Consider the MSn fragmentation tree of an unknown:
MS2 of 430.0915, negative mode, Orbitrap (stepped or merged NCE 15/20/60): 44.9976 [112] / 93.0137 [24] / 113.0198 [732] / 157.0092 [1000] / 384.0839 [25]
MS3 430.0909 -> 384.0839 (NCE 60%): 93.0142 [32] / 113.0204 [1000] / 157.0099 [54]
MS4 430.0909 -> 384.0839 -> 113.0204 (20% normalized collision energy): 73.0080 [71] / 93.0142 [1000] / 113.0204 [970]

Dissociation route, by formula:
C19H16F4NO6- -(CH2O2)-> C18H14F4NO4- -(C12H11F2NO4)-> C6H3F2-
ADDUCT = [M+HCOO]-
FORMULA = C18H15F4NO4
SMILES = O=C(NCCOCCOC(=O)c1ccc(F)c(F)c1)c1ccc(F)c(F)c1
